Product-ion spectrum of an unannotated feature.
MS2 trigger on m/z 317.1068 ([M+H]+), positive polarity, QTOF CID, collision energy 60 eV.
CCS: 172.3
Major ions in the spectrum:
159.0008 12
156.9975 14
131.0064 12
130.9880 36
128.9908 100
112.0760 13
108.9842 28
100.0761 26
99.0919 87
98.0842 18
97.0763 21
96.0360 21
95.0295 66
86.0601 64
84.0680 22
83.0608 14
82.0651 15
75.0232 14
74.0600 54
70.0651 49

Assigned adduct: [M+H]+. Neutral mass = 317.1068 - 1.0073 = 316.0995 Da.
Mass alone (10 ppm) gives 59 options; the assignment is C14H18ClFN2O3, error +1.7 ppm, RDBE 6.
Given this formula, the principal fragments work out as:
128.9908 C6H3ClF+, loss of C8H16N2O3
108.9842 C6H2Cl+, loss of C8H17FN2O3
99.0919 C5H11N2+, loss of C9H8ClFO3
95.0295 C6H4F+, loss of C8H15ClN2O3
86.0601 C4H8NO+, loss of C10H11ClFNO2
74.0600 C3H8NO+, loss of C11H11ClFNO2
70.0651 C4H8N+, loss of C10H11ClFNO3
Spectrum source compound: C(CO)N1CCN(C(=O)COc2ccc(F)cc2Cl)CC1, C14H18ClFN2O3.
